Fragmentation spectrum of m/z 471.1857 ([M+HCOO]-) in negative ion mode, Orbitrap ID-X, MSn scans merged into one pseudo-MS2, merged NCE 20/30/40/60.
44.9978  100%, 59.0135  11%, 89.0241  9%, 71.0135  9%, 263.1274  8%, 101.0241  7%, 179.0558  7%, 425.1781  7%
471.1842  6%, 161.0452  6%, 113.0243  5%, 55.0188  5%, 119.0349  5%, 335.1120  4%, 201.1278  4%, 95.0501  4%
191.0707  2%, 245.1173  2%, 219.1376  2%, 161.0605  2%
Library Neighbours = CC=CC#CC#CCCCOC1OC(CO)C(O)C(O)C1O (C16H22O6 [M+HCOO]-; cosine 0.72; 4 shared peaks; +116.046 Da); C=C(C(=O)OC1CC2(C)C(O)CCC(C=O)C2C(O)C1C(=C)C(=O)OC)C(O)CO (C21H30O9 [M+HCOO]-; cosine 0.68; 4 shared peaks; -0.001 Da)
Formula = C21H30O9
Diagnostic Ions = 113.0243 = hexuronic-acid or hexose ring fragment, 59.0135 = acetate or sugar cross-ring ion
Class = Prenol lipids / Terpene lactones
Np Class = Terpenoids > Sesquiterpenoids
Smiles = C=C1C(OC2OC(CO)C(O)C(O)C2O)CC2C1C1OC(=O)C(=C)C1CCC2(C)O
